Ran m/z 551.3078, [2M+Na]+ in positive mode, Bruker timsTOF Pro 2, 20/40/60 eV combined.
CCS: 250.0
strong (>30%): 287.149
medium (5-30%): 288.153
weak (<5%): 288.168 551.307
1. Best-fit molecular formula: C13H20N4O2
2. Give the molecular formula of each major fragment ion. 287.149 C13H20N4NaO2+
